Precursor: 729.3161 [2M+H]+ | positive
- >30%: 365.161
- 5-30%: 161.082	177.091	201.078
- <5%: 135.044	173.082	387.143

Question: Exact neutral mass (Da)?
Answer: 364.1535
Question: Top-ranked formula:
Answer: C20H20N4O3
Question: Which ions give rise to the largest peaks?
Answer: 365.161 C20H21N4O3+; 201.078 C10H9N4O+; 161.082 C8H9N4+
Question: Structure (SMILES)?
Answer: CC1(C)Cc2cccc(OCC(=O)Nc3ccc(-c4nnc[nH]4)cc3)c2O1
Question: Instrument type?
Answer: Bruker timsTOF Pro 2
Question: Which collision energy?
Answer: 20/40/60 eV combined
Question: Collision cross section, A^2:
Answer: 276.6
